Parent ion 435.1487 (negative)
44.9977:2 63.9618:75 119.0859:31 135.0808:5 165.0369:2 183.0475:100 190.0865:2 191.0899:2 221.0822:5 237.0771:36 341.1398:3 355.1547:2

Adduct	[M-H]-
Candidate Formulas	C23H24N4O3S (-2.1 ppm), C14H32N2O9S2 (+2.4 ppm), C21H18F2N8O (-2.7 ppm), C20H26Cl2N6O (+3.4 ppm), C16H31Cl2FN2O6 (+3.8 ppm); 110 CHNOPSFCl formulas within 5 ppm
Formula	C23H24N4O3S
Fragments	237.0771 C13H9N4O-; 183.0475 C9H11O2S-; 63.9618 O2S-
Smiles	COc1ccc2nc(-c3ccc(C)c(NS(=O)(=O)c4cc(C)c(C)cc4C)c3)cn2n1
Instrument	Orbitrap ID-X
Collision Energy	NCE 60%
